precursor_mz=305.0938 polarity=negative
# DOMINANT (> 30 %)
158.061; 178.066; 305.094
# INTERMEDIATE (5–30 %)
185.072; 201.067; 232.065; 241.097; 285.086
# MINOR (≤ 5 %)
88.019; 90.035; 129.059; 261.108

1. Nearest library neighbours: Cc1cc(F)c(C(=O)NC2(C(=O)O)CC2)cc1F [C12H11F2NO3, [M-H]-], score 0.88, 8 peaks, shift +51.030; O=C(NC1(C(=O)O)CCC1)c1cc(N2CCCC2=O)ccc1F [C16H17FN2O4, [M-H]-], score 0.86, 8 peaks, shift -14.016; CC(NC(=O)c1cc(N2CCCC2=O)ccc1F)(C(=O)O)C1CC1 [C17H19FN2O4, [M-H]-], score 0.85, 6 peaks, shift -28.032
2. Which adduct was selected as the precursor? [M-H]-
3. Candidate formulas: C11H14N8OS (-0.2 ppm), C15H15FN2O4 (-1.7 ppm), C14H20ClFO4 (-7.6 ppm); 53 CHNOPSFCl formulas within 10 ppm
4. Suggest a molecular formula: C15H15FN2O4
5. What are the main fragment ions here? 241.097 C14H13N2O2-; 201.067 C11H9N2O2-; 158.061 C10H8NO-
6. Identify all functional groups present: carboxylic acid, amide, lactam, benzene ring, aryl fluoride
7. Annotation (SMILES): O=C(NC1(C(=O)O)CC1)c1cc(N2CCCC2=O)ccc1F
8. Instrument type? Bruker timsTOF Pro 2
9. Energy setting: 20/40/60 eV combined
10. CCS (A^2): 177.4
